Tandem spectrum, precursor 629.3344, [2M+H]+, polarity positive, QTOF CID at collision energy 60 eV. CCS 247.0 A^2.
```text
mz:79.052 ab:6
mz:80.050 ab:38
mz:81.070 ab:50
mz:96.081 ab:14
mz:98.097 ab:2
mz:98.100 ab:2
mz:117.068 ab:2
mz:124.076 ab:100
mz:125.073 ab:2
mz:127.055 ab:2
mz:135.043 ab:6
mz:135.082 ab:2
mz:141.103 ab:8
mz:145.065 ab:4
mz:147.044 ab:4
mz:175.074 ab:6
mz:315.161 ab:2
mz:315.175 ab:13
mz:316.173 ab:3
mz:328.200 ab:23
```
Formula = C18H22N2O3
Fragments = 124.076 C7H10NO+, 81.070 C6H9+, 80.050 C5H6N+
Groups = urea; benzene ring; piperidine; pyrrolidine
Smiles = O=C(NCC1(c2ccc3c(c2)OCO3)CC1)N1CC2CCC1C2
